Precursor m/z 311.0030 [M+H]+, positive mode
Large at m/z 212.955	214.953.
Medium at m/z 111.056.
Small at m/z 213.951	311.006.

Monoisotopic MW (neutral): 309.9953. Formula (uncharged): C12H11BrN2O3. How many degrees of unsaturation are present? 8. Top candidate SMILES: C#CCNC(=O)NCc1cc(Br)c2c(c1)OCO2. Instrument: Bruker timsTOF Pro 2. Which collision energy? 20 eV. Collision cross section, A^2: 160.4.
